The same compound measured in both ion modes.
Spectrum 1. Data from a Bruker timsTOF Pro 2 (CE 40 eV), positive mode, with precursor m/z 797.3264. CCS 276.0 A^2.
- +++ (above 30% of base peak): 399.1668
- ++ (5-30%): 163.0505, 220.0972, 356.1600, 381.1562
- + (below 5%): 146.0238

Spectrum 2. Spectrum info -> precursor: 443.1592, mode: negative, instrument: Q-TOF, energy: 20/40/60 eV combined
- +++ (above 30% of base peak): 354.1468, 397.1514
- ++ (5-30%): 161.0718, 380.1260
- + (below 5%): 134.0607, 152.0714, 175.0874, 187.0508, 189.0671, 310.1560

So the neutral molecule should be 398.1596 from 797.3264 as [2M+H]+, 398.1610 from 443.1592 as [M+HCOO]-.
FORMULA: C20H22N4O5
FRAGMENTS: from the [M+HCOO]- precursor, 397.1514 C20H21N4O5-; 380.1260 C20H18N3O5-; 354.1468 C19H20N3O4-; 161.0718 C9H9N2O-
SMILES: c1c(OC)cc(OC)cc1N1CCC(NC(=O)c2cccc(NC(N)=O)c2)C1=O
